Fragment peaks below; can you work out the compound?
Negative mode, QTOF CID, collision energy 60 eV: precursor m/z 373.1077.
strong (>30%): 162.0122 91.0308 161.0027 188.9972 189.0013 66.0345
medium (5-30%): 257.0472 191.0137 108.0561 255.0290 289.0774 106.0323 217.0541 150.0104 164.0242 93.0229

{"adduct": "[M-H]-", "formula": "C18H19ClN4O3", "rdbe": "11", "smiles": "COC1CC(c2nnc(C)o2)N(C(=O)Cc2c[nH]c3ccc(Cl)cc23)C1"}
